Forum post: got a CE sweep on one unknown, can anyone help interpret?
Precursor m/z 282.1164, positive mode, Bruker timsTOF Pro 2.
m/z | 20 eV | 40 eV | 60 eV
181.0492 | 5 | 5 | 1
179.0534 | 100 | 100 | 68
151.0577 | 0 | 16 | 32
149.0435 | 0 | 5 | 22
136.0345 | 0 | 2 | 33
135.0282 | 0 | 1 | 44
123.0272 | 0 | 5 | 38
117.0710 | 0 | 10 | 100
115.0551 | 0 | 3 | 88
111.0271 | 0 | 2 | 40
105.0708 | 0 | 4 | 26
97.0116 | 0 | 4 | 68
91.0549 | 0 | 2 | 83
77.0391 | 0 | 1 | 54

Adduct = [M+H]+
Fragments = 179.0534 C10H11OS+, 151.0577 C9H11S+, 149.0435 C9H9S+, 136.0345 C8H8S+, 135.0282 C8H7S+, 123.0272 C7H7S+, 111.0271 C6H7S+, 97.0116 C5H5S+
Formula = C14H19NO3S
Smiles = COC(=O)CCNC(=O)c1csc2c1CCC(C)C2
